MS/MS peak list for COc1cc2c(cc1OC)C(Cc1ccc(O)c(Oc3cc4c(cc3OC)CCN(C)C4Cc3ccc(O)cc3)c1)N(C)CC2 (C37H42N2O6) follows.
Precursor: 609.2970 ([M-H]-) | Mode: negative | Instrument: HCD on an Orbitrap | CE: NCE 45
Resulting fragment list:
- ABUNDANT (> 30 %): 106.042 282.114
- LESS ABUNDANT (5–30 %): 121.029 250.087 297.137
